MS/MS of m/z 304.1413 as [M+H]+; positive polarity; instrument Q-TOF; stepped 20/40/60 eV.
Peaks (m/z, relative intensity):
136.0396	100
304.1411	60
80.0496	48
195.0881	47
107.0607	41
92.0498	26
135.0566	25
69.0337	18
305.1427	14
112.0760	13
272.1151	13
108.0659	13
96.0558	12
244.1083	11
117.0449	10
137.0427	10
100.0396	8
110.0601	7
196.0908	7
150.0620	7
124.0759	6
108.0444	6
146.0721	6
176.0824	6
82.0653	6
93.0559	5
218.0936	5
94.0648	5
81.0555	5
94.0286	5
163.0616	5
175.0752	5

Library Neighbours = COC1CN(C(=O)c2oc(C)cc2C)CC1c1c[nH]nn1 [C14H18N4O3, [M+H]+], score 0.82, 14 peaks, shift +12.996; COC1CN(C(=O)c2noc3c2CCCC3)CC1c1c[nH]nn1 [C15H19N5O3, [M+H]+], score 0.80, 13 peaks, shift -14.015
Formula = C14H17N5O3
Smiles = COC1CN(C(=O)c2cc(C3CC3)on2)CC1c1c[nH]nn1
Name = 4-[(3S,4S)-1-(5-cyclopropyl-1,2-oxazole-3-carbonyl)-4-methoxypyrrolidin-3-yl]-1H-1,2,3-triazole
